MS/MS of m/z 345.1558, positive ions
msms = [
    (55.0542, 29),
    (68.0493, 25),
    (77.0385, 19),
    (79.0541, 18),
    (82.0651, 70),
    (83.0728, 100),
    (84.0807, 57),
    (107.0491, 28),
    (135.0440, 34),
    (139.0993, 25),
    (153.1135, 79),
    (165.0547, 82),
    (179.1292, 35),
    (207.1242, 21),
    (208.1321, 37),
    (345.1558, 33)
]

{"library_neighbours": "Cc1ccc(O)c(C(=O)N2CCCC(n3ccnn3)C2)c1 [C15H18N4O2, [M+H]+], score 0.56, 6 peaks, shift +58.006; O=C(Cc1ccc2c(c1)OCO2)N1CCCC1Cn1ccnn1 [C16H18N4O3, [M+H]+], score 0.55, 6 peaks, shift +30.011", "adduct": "[M+H]+", "formula": "C17H20N4O4", "smiles": "CC(Oc1ccc2c(c1)OCO2)C(=O)N1CCC(n2nccn2)CC1", "instrument": "Orbitrap ID-X, MSn scans merged into one pseudo-MS2", "collision_energy": "stepped or merged NCE 20/30/40/60"}
